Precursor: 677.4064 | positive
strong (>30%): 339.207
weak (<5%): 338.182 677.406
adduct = [2M+H]+
formula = C21H26N2O2
fragments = 339.207 C21H27N2O2+
instrument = Bruker timsTOF Pro 2
collision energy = 20 eV
ccs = 260.9
